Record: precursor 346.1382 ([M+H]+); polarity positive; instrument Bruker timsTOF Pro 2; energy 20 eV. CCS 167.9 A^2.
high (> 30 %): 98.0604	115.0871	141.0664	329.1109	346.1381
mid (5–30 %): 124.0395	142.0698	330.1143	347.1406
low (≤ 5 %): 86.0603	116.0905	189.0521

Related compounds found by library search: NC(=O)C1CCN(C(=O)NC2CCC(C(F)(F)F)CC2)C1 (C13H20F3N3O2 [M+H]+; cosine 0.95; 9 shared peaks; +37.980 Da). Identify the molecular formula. C15H18F3N3O3. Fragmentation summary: 329.1109 C15H16F3N2O3+, 115.0871 C5H11N2O+, 98.0604 C5H8NO+. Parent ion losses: H3N (ammonia) to 329.1109. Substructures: amide; urea; benzene ring; pyrrolidine; trifluoromethyl. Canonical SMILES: NC(=O)C1CCN(C(=O)NCCc2ccc(OC(F)(F)F)cc2)C1.
